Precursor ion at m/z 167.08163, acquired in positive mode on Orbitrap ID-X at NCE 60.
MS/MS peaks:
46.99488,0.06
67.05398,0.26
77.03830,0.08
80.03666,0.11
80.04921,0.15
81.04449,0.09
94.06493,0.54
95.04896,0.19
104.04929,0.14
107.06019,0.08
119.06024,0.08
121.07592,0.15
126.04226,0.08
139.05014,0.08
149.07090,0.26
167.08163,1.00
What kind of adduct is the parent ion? [M+H]+
Which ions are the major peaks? 149.07090 C8H9N2O+, 121.07592 C7H9N2+, 104.04929 C7H6N+, 81.04449 C4H5N2+, 80.03666 C4H4N2+
m/z 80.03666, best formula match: C4H4N2+
Best-fit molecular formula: C8H10N2O2
Hydrogen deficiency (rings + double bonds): 5
Groups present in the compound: carboxylic acid; imidazole
SMILES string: O=C(O)c1ncn2c1CCCC2
